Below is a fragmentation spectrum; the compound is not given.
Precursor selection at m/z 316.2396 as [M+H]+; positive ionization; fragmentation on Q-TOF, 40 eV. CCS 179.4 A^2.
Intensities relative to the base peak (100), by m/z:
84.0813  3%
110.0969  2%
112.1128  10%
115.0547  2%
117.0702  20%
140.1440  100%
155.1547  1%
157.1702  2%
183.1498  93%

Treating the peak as [M+H]+ leaves a neutral of 316.2396 - 1.0073 = 315.2323 Da.
My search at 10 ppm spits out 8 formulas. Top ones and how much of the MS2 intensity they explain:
C16H30FN3O2 +0.4 ppm, 91%
C19H29N3O +4.0 ppm, 100%
C16H33N3OS -6.7 ppm, 91%
C12H26FN9 +8.9 ppm, 51%
C19H29N3O is favoured by the fragmentation data (+4.0 ppm; RDBE 7).
Which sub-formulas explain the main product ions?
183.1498 C10H19N2O+, loss of C9H11N
140.1440 C9H18N+, loss of C10H12N2O
117.0702 C9H9+, loss of C10H21N3O
112.1128 C7H14N+, loss of C12H16N2O
84.0813 C5H10N+, loss of C14H20N2O; tetrahydropyridinium (piperidine type)
Q: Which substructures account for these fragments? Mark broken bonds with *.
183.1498 *C(=O)NCCC1CCN(CC)CC1
140.1440 *CCC1CCN(CC)CC1
117.0702 *C1Cc2ccccc2C1
112.1128 *C1CCN(CC)CC1
The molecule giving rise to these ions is CCN1CCC(CCNC(=O)NC2Cc3ccccc3C2)CC1 (C19H29N3O).
